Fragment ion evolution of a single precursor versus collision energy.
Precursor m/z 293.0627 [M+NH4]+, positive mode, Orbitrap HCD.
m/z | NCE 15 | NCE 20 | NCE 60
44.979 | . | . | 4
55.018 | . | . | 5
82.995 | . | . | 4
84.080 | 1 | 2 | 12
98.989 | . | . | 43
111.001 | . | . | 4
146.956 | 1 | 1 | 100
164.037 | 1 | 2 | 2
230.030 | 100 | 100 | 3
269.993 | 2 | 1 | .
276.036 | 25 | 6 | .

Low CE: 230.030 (C9H12NO2S2+) most intense. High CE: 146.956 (C4H3O2S2+) most intense.
Q: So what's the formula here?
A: C10H13NO4S2
Q: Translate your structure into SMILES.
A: O=C(O)C1CCCCN1S(=O)(=O)c1cccs1
